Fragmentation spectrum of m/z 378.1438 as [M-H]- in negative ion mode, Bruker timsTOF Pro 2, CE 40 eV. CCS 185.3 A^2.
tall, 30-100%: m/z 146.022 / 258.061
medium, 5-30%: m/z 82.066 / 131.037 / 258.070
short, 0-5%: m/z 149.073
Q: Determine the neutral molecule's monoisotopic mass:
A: 379.1508
Q: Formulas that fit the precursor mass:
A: C13H28ClF2N3O3S (+0.7 ppm), C19H20F3N3O2 (+0.8 ppm), C15H27FN3O3PS (+4.2 ppm), C21H21N3O4 (-5.6 ppm), C11H28Cl2FN7S (+6.0 ppm); 92 CHNOPSFCl formulas within 10 ppm
Q: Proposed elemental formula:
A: C19H20F3N3O2
Q: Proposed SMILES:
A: O=C(c1ccccc1NCc1cccnc1C(F)(F)F)N1CCCC1CO
